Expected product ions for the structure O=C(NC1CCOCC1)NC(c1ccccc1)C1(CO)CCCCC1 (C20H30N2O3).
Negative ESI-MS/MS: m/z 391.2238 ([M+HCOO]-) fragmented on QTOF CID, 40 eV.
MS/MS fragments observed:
m/e|RelativeIntensity|Ion
104.0508|14|C7H6N-
109.0661|3|
110.0970|7|C7H12N-
111.0812|80|C7H11O-
113.0957|3|C7H13O-
171.1179|58|C13H15-
218.1556|100|C14H20NO-
244.1337|4|C15H18NO2-
345.2182|21|C20H29N2O3-
CCS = 200.4
